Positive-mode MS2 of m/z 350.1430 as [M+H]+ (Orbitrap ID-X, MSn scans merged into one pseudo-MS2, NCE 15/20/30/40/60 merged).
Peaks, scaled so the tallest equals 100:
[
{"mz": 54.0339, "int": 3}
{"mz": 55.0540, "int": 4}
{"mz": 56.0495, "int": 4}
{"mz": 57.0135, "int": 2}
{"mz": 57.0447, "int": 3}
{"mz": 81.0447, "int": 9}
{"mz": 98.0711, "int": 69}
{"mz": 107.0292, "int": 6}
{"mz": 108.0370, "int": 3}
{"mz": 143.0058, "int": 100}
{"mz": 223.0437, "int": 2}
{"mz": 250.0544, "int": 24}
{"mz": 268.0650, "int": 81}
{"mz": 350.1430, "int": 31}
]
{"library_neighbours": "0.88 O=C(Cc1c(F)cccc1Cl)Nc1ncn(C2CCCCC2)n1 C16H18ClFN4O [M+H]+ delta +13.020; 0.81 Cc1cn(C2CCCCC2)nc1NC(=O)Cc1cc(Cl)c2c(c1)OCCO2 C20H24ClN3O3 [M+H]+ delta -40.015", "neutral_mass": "349.1357", "candidate_formulas": "C18H21ClFN3O (0.0 ppm), C10H23Cl2F2N7 (-0.8 ppm), C14H22F2N3O3P (-2.8 ppm), C21H20ClN3 (+3.3 ppm); 29 CHNOPSFCl formulas within 5 ppm", "formula": "C18H21ClFN3O", "fragments": "268.0650 C12H12ClFN3O+, 143.0058 C7H5ClF+, 98.0711 C4H8N3+", "groups": "amide; benzene ring; pyrazole; aryl fluoride; aryl chloride", "smiles": "Cc1cc(NC(=O)Cc2ccc(F)c(Cl)c2)n(C2CCCCC2)n1"}
